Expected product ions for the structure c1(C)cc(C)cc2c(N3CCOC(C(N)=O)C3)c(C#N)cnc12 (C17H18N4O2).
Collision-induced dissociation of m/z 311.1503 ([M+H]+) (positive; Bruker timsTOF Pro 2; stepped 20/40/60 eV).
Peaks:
311.151 = 1.00 [C17H19N4O2+]
224.119 = 0.19 [C14H14N3+]
197.105 = 0.16 [C13H13N2+]
208.088 = 0.12 [C13H10N3+]
210.103 = 0.11 [C13H12N3+]
209.096 = 0.11
182.083 = 0.09 [C12H10N2+]
196.096 = 0.09
195.084 = 0.08
266.129 = 0.08 [C16H16N3O+]
211.111 = 0.07
183.089 = 0.06
198.105 = 0.06
181.074 = 0.05 [C12H9N2+]
194.071 = 0.04 [C12H8N3+]
222.103 = 0.04 [C14H12N3+]
CCS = 171.1
